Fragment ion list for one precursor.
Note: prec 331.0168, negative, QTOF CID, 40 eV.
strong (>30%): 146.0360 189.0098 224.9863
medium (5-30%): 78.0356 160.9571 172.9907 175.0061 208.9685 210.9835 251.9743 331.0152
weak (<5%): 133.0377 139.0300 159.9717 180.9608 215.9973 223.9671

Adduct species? [M-H]-
Elemental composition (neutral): C15H10Cl2N4O
Give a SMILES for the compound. O=C(Nc1ccn(-c2ccc(Cl)cc2Cl)n1)c1cccnc1
